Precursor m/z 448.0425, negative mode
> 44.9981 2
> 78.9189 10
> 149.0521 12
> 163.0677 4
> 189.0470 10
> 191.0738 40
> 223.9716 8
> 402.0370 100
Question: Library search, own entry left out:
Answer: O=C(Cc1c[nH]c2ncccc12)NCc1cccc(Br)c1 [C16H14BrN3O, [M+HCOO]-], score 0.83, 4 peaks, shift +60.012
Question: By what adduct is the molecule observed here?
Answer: [M+HCOO]-
Question: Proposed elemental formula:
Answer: C17H15BrFN5O
Question: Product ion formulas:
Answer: 402.0370 C17H14BrFN5O-, 191.0738 C9H8FN4-, 189.0470 C10H6FN2O-, 78.9189 Br-
Question: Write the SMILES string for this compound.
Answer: n1nc(C(=O)Nc2ccc(C)cc2Br)c(N)n1Cc1ccc(F)cc1
Question: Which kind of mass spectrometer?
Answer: Orbitrap ID-X
Question: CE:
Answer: NCE 20
